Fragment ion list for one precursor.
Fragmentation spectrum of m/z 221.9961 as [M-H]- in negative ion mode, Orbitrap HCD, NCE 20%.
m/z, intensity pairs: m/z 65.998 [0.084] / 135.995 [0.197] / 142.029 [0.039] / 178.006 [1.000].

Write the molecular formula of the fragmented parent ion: C10H5ClNO3-
Exercise: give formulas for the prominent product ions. 178.006 C9H5ClNO-; 142.029 C9H4NO-; 65.998 C3NO-
Interpret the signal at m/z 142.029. C9H4NO-
Which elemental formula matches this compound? C10H6ClNO3
Total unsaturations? 8
Functional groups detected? carboxylic acid, benzene ring, aryl chloride
What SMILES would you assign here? c1(C(=O)O)cnoc1-c1ccc(Cl)cc1
